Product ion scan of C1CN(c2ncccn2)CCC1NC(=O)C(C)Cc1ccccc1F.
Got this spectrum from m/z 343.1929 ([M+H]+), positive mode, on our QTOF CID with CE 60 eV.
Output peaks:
Tall at m/z 109.0453 [C7H6F+].
Medium at m/z 79.0294 [C4H3N2+]; 83.0295; 108.0560 [C5H6N3+]; 134.0717 [C7H8N3+].
Short at m/z 81.0449 [C4H5N2+]; 106.0405 [C5H4N3+]; 162.1037.
